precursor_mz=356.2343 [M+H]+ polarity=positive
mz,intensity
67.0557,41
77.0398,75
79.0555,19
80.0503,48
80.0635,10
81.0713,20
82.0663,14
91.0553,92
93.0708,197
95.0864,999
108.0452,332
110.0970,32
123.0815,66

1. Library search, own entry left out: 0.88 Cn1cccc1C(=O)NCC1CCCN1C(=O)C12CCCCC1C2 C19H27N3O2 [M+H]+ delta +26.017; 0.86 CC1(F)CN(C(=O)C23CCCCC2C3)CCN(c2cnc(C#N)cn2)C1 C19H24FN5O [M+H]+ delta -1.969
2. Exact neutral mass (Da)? 355.2260
3. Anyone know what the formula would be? C21H29N3O2
4. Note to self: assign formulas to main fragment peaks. 108.0452 C6H6NO+, 95.0864 C7H11+, 93.0708 C7H9+
5. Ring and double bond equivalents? 9
6. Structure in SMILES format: C1CC2(NC(=O)c3cccn3C)CCCC2N1C(=O)C12CCCCC1C2
7. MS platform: Bruker timsTOF Pro 2
8. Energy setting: 60 eV
9. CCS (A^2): 187.8
